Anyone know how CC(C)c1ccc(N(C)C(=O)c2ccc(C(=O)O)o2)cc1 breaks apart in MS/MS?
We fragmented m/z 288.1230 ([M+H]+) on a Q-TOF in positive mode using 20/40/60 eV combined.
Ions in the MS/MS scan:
m/z (Th)        norm. int. [%]
===============================
77.040          5
95.014          18
106.066         17
134.061         12
139.003         85
144.081         7
148.113         6
152.035         13
176.108         4
228.066         4
246.077         84
288.124         100
